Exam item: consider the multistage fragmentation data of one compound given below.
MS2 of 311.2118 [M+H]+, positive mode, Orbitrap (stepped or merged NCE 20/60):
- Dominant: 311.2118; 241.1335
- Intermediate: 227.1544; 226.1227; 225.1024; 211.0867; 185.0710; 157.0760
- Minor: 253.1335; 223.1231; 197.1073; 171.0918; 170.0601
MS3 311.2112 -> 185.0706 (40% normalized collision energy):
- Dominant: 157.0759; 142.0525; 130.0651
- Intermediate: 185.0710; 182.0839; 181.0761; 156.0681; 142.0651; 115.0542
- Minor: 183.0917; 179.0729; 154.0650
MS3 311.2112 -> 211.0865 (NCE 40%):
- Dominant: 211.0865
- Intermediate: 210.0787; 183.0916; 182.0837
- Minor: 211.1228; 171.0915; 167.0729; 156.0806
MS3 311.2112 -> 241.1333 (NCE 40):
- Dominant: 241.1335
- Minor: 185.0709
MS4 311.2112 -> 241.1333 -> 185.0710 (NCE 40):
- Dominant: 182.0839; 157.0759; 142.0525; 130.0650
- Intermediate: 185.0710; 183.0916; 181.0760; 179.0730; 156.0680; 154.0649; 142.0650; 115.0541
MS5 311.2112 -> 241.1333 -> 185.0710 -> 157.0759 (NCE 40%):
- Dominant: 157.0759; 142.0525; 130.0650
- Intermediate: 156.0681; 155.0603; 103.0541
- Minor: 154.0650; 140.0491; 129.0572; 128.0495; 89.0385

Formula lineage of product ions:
C20H27N2O+ -(C9H18)-> C11H9N2O+
C20H27N2O+ -(C7H16)-> C13H11N2O+
C20H27N2O+ -(C5H10)-> C15H17N2O+ -(C4H8)-> C11H9N2O+ -(CO)-> C10H9N2+
What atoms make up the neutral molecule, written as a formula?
C20H26N2O
Q: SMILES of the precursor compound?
CCCCCNc1c2c(nc3ccccc13)CC(C)(C)CC2=O
